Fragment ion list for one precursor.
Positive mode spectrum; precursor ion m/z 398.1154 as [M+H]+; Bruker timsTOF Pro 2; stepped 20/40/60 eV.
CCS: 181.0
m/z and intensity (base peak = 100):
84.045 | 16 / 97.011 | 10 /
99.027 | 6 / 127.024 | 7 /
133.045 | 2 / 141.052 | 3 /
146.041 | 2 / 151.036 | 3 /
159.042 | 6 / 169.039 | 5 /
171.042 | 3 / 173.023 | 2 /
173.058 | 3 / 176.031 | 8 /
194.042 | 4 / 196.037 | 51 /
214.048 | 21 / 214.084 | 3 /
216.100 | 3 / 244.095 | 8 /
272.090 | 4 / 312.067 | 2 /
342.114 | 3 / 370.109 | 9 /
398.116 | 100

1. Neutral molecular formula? C18H18F3N3O2S
2. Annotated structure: c1(C2CC2)nnsc1C(=O)N1CC(c2cccc(C(F)(F)F)c2)OCC1C
